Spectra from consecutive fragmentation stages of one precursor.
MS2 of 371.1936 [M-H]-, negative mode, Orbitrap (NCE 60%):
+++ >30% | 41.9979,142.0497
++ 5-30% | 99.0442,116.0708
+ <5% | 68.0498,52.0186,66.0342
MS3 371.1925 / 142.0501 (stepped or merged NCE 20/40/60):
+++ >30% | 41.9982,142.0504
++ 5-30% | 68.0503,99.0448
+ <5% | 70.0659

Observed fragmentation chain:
C16H27N4O6-, minus C10H19N3O3 gives C6H8NO3-
Formula	C16H28N4O6
Smiles	CC(C)C(NC(=O)N1CCN(C(=O)NC(C(=O)O)C(C)C)CC1)C(=O)O
